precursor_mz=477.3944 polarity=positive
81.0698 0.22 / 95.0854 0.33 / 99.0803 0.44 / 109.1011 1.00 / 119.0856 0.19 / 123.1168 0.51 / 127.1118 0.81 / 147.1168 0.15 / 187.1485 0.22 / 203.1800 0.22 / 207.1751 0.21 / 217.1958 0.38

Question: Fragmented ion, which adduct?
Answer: [M+H]+
Question: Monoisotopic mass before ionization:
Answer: 476.3866
Question: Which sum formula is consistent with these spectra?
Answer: C30H52O4
Question: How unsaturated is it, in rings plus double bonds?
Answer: 5
Question: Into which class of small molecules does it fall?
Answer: Lipids and lipid-like molecules > Prenol lipids > Terpene glycosides
Question: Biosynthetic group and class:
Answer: Terpenoids / Triterpenoids / Dammarane and Protostane triterpenoids
Question: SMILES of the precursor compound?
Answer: CC1(C)CCCC(C)(C2CCC3(C)C2C(O)CC2C4(C)CCC(O)C(C)(C)C4C(O)CC23C)O1
Question: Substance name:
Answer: Panaxatriol
Question: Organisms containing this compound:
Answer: Panax ginseng
Question: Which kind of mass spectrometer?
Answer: Orbitrap ID-X
Question: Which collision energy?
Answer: 30% (normalized)
